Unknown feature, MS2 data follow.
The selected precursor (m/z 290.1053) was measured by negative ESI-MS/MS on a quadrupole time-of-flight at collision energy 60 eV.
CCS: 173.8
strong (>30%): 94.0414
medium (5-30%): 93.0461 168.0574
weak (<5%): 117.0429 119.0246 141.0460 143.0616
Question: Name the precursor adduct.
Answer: [M-H]-
Question: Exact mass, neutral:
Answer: 291.1120
Question: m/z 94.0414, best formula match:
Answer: C4H4N3-
Question: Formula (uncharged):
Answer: C16H13N5O
Question: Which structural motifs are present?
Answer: amide; aniline nitrogen; benzene ring; pyridine
Question: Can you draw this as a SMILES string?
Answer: c1(Nc2cnccn2)cccc(C(=O)Nc2ccncc2)c1
